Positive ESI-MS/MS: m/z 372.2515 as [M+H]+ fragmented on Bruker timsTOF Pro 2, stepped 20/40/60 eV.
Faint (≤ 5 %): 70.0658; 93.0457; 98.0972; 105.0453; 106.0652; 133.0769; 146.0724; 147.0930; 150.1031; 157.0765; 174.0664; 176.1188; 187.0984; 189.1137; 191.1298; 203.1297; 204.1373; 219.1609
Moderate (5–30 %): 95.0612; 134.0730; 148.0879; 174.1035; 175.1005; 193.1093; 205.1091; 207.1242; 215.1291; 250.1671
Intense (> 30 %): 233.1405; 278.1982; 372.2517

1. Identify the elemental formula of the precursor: C19H30N7O+
2. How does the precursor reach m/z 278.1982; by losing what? C5H6N2
3. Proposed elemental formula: C19H29N7O
4. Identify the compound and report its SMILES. Cc1n[nH]cc1CN(C)C(=O)c1nc(C)c(C)c(N2CCC(N(C)C)C2)n1
